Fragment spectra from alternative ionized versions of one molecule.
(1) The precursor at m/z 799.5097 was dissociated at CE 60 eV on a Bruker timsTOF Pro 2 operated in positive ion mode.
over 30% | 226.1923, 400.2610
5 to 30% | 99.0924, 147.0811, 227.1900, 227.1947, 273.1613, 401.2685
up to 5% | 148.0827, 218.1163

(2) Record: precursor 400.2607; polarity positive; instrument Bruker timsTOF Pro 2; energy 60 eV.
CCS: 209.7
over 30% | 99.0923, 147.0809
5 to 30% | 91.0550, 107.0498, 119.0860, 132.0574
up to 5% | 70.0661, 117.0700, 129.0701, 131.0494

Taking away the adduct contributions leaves 399.2512 from 799.5097 as [2M+H]+; 399.2534 from 400.2607 as [M+H]+.
FORMULA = C23H33N3O3
FRAGMENTS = from the [M+H]+ precursor, 147.0809 C10H11O+; 119.0860 C9H11+; 107.0498 C7H7O+; 99.0923 C5H11N2+; 91.0550 C7H7+
SMILES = O=C(CN1CCN(C(=O)C2CCCc3c(O)cccc32)CC1)NC1CCCCC1
